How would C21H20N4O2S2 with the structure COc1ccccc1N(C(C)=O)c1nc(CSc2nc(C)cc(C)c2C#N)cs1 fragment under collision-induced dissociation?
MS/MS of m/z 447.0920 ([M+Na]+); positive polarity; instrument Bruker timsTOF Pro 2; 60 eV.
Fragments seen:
79.0551 55 C6H7+
107.0502 65 C7H7O+
132.0467 22
152.0178 24
157.0689 39
163.0337 24
171.0566 83
176.0411 39
186.0748 53
186.0793 41
187.0350 22
188.0194 41
188.0354 68
188.0429 97
204.0352 999 C10H8N2OS+
219.0591 209 C11H11N2OS+
220.0572 30
220.0704 22
266.0151 33
355.0721 23
